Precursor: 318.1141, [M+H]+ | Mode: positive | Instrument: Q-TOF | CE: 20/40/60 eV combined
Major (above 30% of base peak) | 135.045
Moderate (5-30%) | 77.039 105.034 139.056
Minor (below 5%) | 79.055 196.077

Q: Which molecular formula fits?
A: C17H16FNO4
Q: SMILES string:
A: CC(Oc1ccccc1F)C(=O)NCc1ccc2c(c1)OCO2
